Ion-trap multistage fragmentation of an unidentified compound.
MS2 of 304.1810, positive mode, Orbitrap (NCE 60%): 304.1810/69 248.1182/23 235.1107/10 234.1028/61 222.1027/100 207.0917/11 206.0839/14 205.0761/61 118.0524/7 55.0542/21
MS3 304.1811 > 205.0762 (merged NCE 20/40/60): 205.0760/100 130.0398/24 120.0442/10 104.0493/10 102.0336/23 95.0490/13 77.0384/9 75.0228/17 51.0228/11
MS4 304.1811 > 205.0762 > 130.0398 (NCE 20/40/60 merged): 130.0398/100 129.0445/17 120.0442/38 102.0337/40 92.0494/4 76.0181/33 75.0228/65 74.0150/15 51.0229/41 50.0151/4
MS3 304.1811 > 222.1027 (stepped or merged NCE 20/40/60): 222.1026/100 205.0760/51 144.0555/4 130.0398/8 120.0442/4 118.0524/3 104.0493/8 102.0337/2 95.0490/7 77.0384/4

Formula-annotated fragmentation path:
C20H22N3+ -(C6H13N)-> C14H9N2+
C20H22N3+ -(C6H10)-> C14H12N3+
adduct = [M+H]+
formula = C20H21N3
smiles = CC1CCCCN1c1nc(-c2ccccc2)nc2ccccc12
